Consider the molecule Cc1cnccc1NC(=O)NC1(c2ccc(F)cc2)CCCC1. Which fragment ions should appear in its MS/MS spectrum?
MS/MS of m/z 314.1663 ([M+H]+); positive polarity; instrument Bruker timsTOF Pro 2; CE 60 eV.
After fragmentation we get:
#m/z intensidad
135.0562 0.06
109.0766 1.00
109.0455 0.13
108.0688 0.07
93.0453 0.04
92.0500 0.06
82.0659 0.02
